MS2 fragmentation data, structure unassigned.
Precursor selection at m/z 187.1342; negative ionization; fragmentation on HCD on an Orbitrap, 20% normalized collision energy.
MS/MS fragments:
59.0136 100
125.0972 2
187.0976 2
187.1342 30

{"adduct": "[M-H]-", "formula": "C10H20O3", "name": "3-hydroxydecanoic acid", "smiles": "C(CCCC)CCC(O)CC(=O)O", "main_genus": "Apis"}
